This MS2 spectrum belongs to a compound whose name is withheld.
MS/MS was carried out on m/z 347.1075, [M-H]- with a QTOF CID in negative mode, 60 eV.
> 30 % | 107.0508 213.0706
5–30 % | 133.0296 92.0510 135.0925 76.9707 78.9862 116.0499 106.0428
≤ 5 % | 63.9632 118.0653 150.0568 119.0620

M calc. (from [M-H]-): 347.1075 + 1.0073 = 348.1148 Da
formula_candidates=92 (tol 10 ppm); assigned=C17H20N2O4S; error=+1.1 ppm; rdbe=9
Diagnostic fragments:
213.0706 C9H13N2O2S-, loss of C8H6O2
135.0925 C8H11N2-, loss of C9H8O4S
133.0296 C8H5O2-, loss of C9H14N2O2S
107.0508 C7H7O-, loss of C10H12N2O3S
92.0510 C6H6N-, loss of C11H13NO4S
Matched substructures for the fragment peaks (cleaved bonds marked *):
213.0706 *NC(C)c1ccccc1NS(C)(=O)=O
135.0925 *Nc1ccccc1C(C)N*
133.0296 *C(=O)Cc1ccccc1O
107.0508 *Cc1ccccc1O
This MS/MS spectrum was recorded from CC(NC(=O)Cc1ccccc1O)c1ccccc1NS(C)(=O)=O, which has the formula C17H20N2O4S.
